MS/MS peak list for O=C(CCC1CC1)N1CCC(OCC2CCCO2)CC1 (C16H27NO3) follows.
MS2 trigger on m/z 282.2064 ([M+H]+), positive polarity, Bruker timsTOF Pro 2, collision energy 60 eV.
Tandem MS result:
[67.054, 7.2] C5H7+
[72.080, 2.0] C4H10N+
[80.050, 2.2] C5H6N+
[82.029, 3.5] C4H4NO+
[82.065, 10.3] C5H8N+
[84.045, 3.3] C4H6NO+
[84.081, 100.0] C5H10N+
[91.055, 2.3] C7H7+
[92.050, 2.4] C6H6N+
[180.137, 2.4] C11H18NO+
CCS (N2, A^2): 167.1
